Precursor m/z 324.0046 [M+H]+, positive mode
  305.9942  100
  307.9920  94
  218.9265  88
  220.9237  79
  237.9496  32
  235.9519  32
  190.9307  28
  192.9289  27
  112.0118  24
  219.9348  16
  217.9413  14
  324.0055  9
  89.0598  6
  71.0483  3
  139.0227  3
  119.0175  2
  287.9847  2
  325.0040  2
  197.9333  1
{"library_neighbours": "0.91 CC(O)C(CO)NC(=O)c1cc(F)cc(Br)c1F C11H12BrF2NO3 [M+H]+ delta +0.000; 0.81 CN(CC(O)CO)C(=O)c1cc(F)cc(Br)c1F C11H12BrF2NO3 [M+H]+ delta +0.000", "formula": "C11H12BrF2NO3", "fragments": "305.9942 C11H11BrF2NO2+, 235.9519 C7H5BrF2NO+, 218.9265 C7H2BrF2O+", "rdbe": "5", "smiles": "CC(CO)(CO)NC(=O)c1cc(F)cc(Br)c1F", "instrument": "Bruker timsTOF Pro 2", "collision_energy": "20/40/60 eV combined", "ccs": "159.4"}
